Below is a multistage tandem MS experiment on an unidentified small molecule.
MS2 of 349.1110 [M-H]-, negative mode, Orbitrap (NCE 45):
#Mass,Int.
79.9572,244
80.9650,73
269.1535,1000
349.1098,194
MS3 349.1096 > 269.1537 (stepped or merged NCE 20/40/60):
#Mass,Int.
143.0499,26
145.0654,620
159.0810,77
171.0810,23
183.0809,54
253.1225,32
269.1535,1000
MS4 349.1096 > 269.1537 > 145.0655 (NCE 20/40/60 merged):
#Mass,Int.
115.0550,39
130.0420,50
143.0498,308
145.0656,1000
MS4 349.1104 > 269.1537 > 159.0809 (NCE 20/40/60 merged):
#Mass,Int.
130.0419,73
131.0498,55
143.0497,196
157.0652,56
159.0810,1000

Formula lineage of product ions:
C18H21O5S- -(O3S)-> C18H21O2- -(C8H12O)-> C10H9O-
C18H21O5S- -(O3S)-> C18H21O2- -(C7H10O)-> C11H11O-
Question: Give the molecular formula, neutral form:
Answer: C18H22O5S
Question: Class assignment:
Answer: Lipids and lipid-like molecules > Steroids and steroid derivatives > Sulfated steroids
Question: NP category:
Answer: Terpenoids / Steroids
Question: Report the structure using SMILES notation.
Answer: CC12CCC3c4ccc(OS(=O)(=O)O)cc4CCC3C1CCC2=O
Question: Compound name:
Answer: Estrone sulfate
Question: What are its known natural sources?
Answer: Homo sapiens
